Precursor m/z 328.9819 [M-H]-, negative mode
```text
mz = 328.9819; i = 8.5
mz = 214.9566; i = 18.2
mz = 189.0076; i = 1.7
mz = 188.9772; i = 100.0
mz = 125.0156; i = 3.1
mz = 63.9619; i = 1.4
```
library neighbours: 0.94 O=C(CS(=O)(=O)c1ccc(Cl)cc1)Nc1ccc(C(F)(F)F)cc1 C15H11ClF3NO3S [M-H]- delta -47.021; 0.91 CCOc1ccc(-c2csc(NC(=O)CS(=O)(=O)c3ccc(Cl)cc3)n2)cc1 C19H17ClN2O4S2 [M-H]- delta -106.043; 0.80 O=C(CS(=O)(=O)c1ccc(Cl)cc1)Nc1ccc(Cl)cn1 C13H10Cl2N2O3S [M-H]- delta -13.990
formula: C12H11ClN2O3S2
fragments: 214.9566 C8H4ClO3S-
smiles: Cc1csc(NC(=O)CS(=O)(=O)c2ccc(Cl)cc2)n1
instrument: Orbitrap ID-X
collision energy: 20% (normalized)
